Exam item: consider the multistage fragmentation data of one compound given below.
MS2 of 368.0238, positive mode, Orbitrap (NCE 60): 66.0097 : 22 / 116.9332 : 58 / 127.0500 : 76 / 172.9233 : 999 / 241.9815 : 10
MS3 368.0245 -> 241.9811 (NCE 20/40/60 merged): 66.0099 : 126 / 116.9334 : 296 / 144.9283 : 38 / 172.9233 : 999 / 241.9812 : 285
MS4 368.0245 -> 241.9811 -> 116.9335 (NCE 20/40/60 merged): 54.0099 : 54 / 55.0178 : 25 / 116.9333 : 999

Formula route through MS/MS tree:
C14H15BrN3O4+ -(C5H6N2O2)-> C9H9BrNO2+ -(C6H7NO2)-> C3H2Br+
What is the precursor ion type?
[M+H]+
Which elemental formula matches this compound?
C14H14BrN3O4
Structure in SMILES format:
COc1nccnc1OC1CCN(C(=O)c2ccc(Br)o2)C1
